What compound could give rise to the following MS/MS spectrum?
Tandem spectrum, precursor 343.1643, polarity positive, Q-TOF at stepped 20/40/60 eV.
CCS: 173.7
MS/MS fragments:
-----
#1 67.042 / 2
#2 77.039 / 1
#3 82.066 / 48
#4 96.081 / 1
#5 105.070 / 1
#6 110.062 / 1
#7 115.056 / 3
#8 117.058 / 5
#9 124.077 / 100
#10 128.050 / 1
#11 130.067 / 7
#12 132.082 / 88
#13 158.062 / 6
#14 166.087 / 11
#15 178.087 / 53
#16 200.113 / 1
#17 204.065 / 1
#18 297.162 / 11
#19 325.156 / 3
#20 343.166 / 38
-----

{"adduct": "[M+H]+", "precursor_ion": "C19H23N2O4+", "formula": "C19H22N2O4", "smiles": "Cc1noc(C)c1C(C)CC(=O)N1CCC(C(=O)O)c2ccccc21", "name": "1-[3-(3,5-dimethyl-1,2-oxazol-4-yl)butanoyl]-1,2,3,4-tetrahydroquinoline-4-carboxylic acid"}
